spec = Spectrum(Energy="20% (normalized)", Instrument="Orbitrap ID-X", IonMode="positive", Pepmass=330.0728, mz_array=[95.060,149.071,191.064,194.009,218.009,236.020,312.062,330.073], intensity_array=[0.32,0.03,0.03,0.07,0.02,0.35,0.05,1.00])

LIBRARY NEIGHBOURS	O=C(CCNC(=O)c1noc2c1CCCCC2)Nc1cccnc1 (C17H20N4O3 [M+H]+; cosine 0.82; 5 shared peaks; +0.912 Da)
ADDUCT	[M+H]+
NEUTRAL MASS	329.0657
FORMULA	C16H15N3OS2
FRAGMENTS	312.062 C16H14N3S2+, 236.020 C11H10NOS2+, 194.009 C9H8NS2+, 95.060 C5H7N2+
GROUPS	amide, pyridine, thiophene, thiazole
SMILES	Cc1nc(-c2cccs2)c(CCC(=O)Nc2ccccn2)s1
